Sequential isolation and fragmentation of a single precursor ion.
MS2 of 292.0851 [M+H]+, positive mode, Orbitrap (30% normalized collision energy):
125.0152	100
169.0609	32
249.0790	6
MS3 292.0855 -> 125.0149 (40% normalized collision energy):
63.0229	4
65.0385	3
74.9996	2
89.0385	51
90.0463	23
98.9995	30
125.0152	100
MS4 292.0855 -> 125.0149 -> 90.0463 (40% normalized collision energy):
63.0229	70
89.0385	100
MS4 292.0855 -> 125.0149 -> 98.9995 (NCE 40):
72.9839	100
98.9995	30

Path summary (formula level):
C14H15ClN3O2+ -(C7H9N3O2)-> C7H6Cl+ -(Cl)-> C7H6+
C14H15ClN3O2+ -(C7H9N3O2)-> C7H6Cl+ -(C2H2)-> C5H4Cl+
1. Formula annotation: C14H14ClN3O2
2. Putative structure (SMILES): O=C(NCc1ccc(Cl)cc1)c1cn2c(n1)COCC2
3. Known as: N-[(4-chlorophenyl)methyl]-5H,6H,8H-imidazo[2,1-c][1,4]oxazine-2-carboxamide
